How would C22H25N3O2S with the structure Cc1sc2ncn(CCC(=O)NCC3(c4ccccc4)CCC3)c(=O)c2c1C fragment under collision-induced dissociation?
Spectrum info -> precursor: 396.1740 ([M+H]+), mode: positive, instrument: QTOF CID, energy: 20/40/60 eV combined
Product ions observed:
- > 30 %: 91.055 [C7H7+] 181.044 [C8H9N2OS+] 235.055 396.175 [C22H26N3O2S+]
- 5–30 %: 145.102 [C11H13+] 216.139 [C14H18NO+]
- ≤ 5 %: 72.045 [C3H6NO+] 117.071 [C9H9+] 154.033 162.129 [C11H16N+] 163.033 [C8H7N2S+]
CCS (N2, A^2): 189.4
